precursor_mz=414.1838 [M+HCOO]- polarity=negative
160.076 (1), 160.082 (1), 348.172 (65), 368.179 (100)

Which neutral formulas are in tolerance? C21H24FN3O2 (+0.9 ppm), C18H25F2N3O3 (-2.2 ppm), C17H33Cl2NO3 (+5.0 ppm), C14H29FN3O5P (+7.3 ppm); 52 CHNOPSFCl formulas within 10 ppm. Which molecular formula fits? C21H24FN3O2. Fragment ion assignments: 368.179 C21H23FN3O2-, 348.172 C21H22N3O2-. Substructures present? amide, benzene ring, pyridine, piperidine, aryl fluoride. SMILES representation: CC(Cc1ccccc1F)C(=O)NC1CCN(C(=O)c2ccncc2)CC1. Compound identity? 3-(2-fluorophenyl)-2-methyl-N-[1-(pyridine-4-carbonyl)piperidin-4-yl]propanamide. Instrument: Bruker timsTOF Pro 2. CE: 20 eV. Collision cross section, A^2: 201.2.
